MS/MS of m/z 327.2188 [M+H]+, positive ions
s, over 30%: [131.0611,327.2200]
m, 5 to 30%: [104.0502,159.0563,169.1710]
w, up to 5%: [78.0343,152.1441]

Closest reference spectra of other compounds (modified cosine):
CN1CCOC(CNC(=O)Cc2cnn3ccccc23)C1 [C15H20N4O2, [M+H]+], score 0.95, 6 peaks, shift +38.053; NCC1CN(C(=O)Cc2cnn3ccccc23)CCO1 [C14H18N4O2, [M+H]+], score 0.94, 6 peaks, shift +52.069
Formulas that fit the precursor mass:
C11H28ClFN8 (+1.8 ppm), C17H31N2O2P (-2.4 ppm), C19H26N4O (+2.6 ppm), C14H26F4N4 (+6.6 ppm), C12H31N4O4P (+9.9 ppm); 20 CHNOPSFCl formulas within 10 ppm
What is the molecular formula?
C19H26N4O
Assigned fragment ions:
169.1710 C10H21N2+, 131.0611 C8H7N2+, 104.0502 C7H6N+
Compound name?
1-{[3,4'-bipiperidin]-1-yl}-2-{pyrazolo[1,5-a]pyridin-3-yl}ethan-1-one
Give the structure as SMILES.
O=C(Cc1cnn2ccccc12)N1CCCC(C2CCNCC2)C1
MS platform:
Bruker timsTOF Pro 2
Collision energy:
stepped 20/40/60 eV
CCS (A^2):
172.7
